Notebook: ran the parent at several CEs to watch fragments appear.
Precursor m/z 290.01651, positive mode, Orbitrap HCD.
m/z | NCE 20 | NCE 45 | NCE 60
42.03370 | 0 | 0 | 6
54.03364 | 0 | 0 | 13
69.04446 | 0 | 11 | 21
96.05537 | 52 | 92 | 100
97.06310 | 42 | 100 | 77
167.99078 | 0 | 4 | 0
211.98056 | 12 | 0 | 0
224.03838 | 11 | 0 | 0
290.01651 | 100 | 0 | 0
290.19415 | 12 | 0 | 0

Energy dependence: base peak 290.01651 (C10H10ClFN3O2S+) at low CE -> 96.05537 (C4H6N3+) at high CE.
1. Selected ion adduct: [M+H]+
2. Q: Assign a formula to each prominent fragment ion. 97.06310 C4H7N3+; 96.05537 C4H6N3+; 69.04446 C3H5N2+
3. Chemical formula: C10H9ClFN3O2S
4. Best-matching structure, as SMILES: O=S(=O)(Nc1ccn(C)n1)c1cccc(Cl)c1F
